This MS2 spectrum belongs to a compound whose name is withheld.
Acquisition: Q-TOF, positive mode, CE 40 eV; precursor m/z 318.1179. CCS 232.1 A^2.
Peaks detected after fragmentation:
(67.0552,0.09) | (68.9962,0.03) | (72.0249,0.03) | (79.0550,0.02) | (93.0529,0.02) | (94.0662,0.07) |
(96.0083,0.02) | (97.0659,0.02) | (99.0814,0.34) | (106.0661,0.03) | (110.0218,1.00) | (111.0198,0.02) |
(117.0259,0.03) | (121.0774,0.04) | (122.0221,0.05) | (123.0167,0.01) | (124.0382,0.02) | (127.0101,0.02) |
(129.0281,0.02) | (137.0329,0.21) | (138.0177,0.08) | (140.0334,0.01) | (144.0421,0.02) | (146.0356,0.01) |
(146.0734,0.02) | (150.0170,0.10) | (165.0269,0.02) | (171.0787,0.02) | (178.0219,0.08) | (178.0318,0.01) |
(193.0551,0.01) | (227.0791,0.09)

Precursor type [M+H]+; M(neutral) = 318.1179 - 1.0073 = 317.1106 Da.
Neutral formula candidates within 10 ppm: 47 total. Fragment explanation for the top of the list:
C13H18F2N3O2P +0.5 ppm, 96%
C12H14F3N5O2 +2.1 ppm, 100%
C12H17F2N5OS -4.9 ppm, 95%
C14H15N5O4 -5.6 ppm, 93%
C9H18F3N5O2S -8.5 ppm, 93%
Preferred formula C12H14F3N5O2 -- +2.1 ppm, RDBE 7, strongest fragment support.
Key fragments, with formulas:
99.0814 C6H11O+, loss of C6H4F3N5O
67.0552 C5H7+, loss of C7H8F3N5O2
Q: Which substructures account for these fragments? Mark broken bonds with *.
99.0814 *C1(OC)CCCC1
67.0552 *C1(*)CCCC1
Identified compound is 3-(1-methoxycyclopentyl)-5-[1-methyl-5-(trifluoromethyl)-1H-1,2,3-triazol-4-yl]-1,2,4-oxadiazole; C12H14F3N5O2; COC1(c2noc(-c3nnn(C)c3C(F)(F)F)n2)CCCC1
